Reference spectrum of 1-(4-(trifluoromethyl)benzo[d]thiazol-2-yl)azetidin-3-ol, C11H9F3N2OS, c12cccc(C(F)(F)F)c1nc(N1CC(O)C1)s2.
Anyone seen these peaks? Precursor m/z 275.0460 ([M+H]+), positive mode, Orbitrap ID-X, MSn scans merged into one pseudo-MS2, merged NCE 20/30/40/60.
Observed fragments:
#mz  RA
125.0196  67
135.0136  23
139.0227  39
140.0305  155
147.0351  38
162.0007  78
163.9964  99
180.0113  44
184.0026  236
189.0116  28
191.0072  135
211.0135  1000
229.0242  66
231.0198  33
255.0397  989
275.0461  689
